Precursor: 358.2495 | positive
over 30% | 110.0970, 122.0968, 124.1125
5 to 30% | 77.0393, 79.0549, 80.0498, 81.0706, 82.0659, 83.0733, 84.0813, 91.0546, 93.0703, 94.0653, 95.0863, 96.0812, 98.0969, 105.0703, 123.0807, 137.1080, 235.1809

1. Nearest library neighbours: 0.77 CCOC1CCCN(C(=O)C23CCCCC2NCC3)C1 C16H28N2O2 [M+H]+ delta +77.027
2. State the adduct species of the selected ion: [M+H]+
3. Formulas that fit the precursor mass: C16H34F3N3S (-0.9 ppm), C21H31N3O2 (+1.7 ppm), C16H29F2N7 (-8.5 ppm), C17H27N9 (+9.2 ppm); 23 CHNOPSFCl formulas within 10 ppm
4. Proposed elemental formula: C21H31N3O2
5. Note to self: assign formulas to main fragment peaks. 124.1125 C8H14N+; 122.0968 C8H12N+; 110.0970 C7H12N+
6. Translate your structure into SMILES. COc1cccc(NC2CCN(CCCC3(C#N)CCOCC3)CC2)c1
7. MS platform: Bruker timsTOF Pro 2
8. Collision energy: 60 eV
9. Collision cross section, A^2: 189.9
